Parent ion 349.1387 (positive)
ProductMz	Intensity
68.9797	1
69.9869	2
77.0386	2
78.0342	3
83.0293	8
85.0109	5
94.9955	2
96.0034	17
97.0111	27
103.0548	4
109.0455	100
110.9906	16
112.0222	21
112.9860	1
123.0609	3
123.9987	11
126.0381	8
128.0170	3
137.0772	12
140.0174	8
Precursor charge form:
[M+H]+
What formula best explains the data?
C18H21FN2O2S
Rings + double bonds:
9
Please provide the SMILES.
CC(=O)NCc1ccc(C(=O)NCC(C)(C)c2ccc(F)cc2)s1
MS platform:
Bruker timsTOF Pro 2
Collision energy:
60 eV
Collision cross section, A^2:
182.2
